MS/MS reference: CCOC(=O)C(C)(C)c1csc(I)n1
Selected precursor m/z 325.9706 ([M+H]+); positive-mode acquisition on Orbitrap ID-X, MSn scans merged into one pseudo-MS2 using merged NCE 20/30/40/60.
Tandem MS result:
58.995 6%; 65.038 26%; 66.046 22%; 70.995 6%; 99.026 8%; 223.903 12%; 251.934 100%; 325.970 10%
